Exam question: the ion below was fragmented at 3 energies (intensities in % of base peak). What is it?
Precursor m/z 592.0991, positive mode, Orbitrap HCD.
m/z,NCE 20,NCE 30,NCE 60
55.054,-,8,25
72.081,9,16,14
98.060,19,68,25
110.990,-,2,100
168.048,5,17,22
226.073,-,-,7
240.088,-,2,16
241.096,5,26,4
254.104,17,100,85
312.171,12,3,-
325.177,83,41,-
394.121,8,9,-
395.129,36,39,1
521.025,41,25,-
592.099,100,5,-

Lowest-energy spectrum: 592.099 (C23H27IN7O2S+) on top. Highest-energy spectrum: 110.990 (C5H3OS+) on top.
1. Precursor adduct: [M+H]+
2. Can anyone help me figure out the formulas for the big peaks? 521.025 C19H18IN6O2S+; 395.129 C19H19N6O2S+; 325.177 C17H21N6O+; 168.048 C8H10NOS+; 110.990 C5H3OS+; 98.060 C5H8NO+; 72.081 C4H10N+; 55.054 C4H7+
3. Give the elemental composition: C23H26IN7O2S
4. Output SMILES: O=C(NCCCNc1nc(Nc2cccc(NC(=O)N3CCCC3)c2)ncc1I)c1cccs1
